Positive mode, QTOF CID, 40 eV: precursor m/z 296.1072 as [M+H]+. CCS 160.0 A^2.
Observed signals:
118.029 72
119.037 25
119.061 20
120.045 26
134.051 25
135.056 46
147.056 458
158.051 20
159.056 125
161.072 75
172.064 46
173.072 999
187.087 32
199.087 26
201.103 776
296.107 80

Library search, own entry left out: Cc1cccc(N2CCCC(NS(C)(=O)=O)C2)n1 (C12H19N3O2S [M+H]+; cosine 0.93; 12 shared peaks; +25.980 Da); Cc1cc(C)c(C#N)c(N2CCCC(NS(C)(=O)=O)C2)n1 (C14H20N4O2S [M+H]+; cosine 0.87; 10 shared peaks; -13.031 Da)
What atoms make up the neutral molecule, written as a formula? C13H17N3O3S
Parent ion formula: C13H18N3O3S+
Assign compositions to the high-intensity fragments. 201.103 C12H13N2O+, 173.072 C10H9N2O+, 172.064 C10H8N2O+, 161.072 C9H9N2O+, 159.056 C9H7N2O+, 147.056 C8H7N2O+, 135.056 C7H7N2O+, 118.029 C7H4NO+
Candidate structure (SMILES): CS(=O)(=O)NC1CCCN(c2nccc3occc23)C1
Which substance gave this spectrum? N-(1-{furo[3,2-c]pyridin-4-yl}piperidin-3-yl)methanesulfonamide
